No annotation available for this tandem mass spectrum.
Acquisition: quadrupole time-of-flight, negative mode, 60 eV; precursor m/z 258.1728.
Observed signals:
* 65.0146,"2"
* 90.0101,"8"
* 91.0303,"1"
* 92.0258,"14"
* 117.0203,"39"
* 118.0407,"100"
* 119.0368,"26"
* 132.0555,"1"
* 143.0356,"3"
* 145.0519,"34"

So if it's [M-H]-, the molecule itself is 258.1728 + 1.0073 = 259.1801 Da.
Accurate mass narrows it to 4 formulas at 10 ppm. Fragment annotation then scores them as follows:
C14H21N5 +1.5 ppm, 89%
C11H22FN5O -2.9 ppm, 22%
C13H26ClN3 -5.6 ppm, 0%
C13H25NO4 +6.6 ppm, 0%
The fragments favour C14H21N5 (+1.5 ppm; RDBE 7).
So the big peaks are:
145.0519 C7H5N4-, loss of C7H15N
119.0368 C5H3N4-, loss of C9H17N
118.0407 C6H4N3-, loss of C8H16N2
117.0203 C5HN4-, loss of C9H19N
92.0258 C4H2N3-, loss of C10H18N2
Fragment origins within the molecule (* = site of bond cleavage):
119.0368 *Nc1cnc(C#N)cn1
117.0203 *Nc1cnc(C#N)cn1
92.0258 *Nc1cnc(*)cn1
Answer: C14H21N5, CCCCN1CCC(Nc2cnc(C#N)cn2)CC1
